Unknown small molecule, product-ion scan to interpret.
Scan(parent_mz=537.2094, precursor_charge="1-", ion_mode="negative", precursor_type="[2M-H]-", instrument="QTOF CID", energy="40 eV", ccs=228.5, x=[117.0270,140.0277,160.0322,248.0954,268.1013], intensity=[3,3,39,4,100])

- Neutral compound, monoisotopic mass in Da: 269.1088
- Formula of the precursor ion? C22H25F4N10O2-
- Assignment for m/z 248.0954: C11H11FN5O-
- Formula: C11H13F2N5O
- Rings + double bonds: 7
- Annotated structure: Cc1n[nH]c(C)c1CNC(=O)c1cc(C(F)F)[nH]n1
